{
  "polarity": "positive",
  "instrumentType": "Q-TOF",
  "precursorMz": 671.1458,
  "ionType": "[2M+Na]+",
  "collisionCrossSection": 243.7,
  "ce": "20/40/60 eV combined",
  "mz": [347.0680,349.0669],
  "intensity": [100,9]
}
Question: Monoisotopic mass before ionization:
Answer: 324.0780
Question: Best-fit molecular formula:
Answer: C14H16N2O5S
Question: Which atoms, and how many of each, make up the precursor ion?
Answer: C28H32N4NaO10S2+
Question: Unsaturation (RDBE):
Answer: 8
